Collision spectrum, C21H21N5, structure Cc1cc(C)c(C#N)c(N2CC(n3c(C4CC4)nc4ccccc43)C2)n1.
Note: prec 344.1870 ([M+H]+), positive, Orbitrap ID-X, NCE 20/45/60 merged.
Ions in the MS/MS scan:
# ≤ 5 %
185.1076 [C12H13N2+]
# 5–30 %
104.0493 [C7H6N+],131.0602 [C8H7N2+],158.0712 [C9H8N3+]
# > 30 %
149.0708,186.1026 [C11H12N3+],344.1869 [C21H22N5+]
